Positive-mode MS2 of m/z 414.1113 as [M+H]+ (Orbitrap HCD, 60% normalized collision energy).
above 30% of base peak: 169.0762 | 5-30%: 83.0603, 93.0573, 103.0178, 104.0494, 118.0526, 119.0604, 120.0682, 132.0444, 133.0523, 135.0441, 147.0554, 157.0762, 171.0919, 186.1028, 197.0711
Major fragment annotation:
197.0711 C12H9N2O+, 169.0762 C11H9N2+, 157.0762 C10H9N2+, 135.0441 C8H7O2+, 83.0603 C4H7N2+
Formula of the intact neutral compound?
C20H19N3O5S
Q: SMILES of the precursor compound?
c1(S(=O)(=O)Nc2ccccc2Cc2nc(C3CC3)no2)ccc(C(=O)OC)cc1
